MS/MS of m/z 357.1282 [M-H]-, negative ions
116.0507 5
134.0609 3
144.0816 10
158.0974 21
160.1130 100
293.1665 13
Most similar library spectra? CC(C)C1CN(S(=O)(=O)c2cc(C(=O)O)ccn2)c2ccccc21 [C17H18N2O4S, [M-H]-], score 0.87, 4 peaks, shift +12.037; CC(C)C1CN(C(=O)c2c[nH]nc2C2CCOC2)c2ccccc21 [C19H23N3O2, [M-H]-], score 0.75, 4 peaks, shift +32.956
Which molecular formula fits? C19H22N2O3S
Main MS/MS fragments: 160.1130 C11H14N-; 158.0974 C11H12N-; 144.0816 C10H10N-
Inferred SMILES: c1cc(C(=O)N2CC(C(C)C)c3ccccc32)ccc1S(=O)(=O)NC
MS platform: Bruker timsTOF Pro 2
Energy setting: 40 eV
Collision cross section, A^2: 193.2
